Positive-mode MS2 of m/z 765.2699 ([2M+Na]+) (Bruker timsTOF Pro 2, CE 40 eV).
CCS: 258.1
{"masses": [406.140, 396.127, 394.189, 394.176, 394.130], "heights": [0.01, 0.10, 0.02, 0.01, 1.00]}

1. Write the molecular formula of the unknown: C20H22ClN3O2
2. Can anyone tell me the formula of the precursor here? C40H44Cl2N6NaO4+
